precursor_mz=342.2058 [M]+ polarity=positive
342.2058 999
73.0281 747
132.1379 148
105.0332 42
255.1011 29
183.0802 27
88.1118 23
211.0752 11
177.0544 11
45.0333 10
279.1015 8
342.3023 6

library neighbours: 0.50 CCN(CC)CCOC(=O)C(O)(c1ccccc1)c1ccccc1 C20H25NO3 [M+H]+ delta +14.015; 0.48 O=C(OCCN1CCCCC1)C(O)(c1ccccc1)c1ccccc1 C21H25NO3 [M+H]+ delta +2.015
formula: C21H28NO3+
fragments: 132.1379 C7H18NO+; 105.0332 C7H5O+; 73.0281 C3H5O2+
smiles: CC[N+](C)(CC)CCOC(=O)C(O)(c1ccccc1)c1ccccc1
name: Methylbenactyzium
instrument: Orbitrap ID-X
collision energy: NCE 20
